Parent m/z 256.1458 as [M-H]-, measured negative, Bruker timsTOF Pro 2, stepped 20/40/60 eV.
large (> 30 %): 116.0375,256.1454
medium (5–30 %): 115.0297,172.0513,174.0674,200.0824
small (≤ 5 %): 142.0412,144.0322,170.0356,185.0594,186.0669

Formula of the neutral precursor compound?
C15H19N3O
Annotate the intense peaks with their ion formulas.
200.0824 C11H10N3O-; 174.0674 C9H8N3O-; 172.0513 C9H6N3O-; 116.0375 C7H4N2-; 115.0297 C7H3N2-
Resolved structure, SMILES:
CC(N(C)C(=O)c1ccc2[nH]cnc2c1)C1(C)CC1
